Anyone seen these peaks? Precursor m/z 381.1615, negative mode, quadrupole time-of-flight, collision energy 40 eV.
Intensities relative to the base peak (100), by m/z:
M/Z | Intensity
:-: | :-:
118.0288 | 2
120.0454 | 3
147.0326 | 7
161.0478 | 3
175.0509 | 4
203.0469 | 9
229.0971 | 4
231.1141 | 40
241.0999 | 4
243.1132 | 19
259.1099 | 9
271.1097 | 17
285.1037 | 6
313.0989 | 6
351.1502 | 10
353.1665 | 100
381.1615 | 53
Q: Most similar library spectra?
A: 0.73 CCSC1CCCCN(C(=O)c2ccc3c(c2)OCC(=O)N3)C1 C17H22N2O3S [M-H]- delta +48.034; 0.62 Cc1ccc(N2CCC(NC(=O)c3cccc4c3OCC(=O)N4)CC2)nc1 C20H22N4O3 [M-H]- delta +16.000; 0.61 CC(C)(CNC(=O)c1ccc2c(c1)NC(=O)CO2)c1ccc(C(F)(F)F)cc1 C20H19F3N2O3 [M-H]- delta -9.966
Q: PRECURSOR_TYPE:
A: [M-H]-
Q: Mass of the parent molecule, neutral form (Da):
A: 382.1693
Q: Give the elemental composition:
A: C22H23FN2O3
Q: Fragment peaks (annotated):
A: 353.1665 C21H22FN2O2-; 351.1502 C21H20FN2O2-; 271.1097 C15H15N2O3-; 259.1099 C14H15N2O3-; 243.1132 C14H15N2O2-; 231.1141 C13H15N2O2-; 203.0469 C10H7N2O3-; 147.0326 C8H5NO2-
Q: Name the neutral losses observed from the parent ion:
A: CO (carbon monoxide) to 353.1665, CH2O (formaldehyde) to 351.1502
Q: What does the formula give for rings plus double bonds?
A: 12
Q: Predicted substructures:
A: amide; lactam; benzene ring; aryl fluoride
Q: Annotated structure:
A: c1(CCN(C(=O)c2ccc3c(c2)OCC(=O)N3)C2CCCC2)ccc(F)cc1
Q: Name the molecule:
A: N-cyclopentyl-N-[2-(4-fluorophenyl)ethyl]-3-oxo-3,4-dihydro-2H-1,4-benzoxazine-7-carboxamide
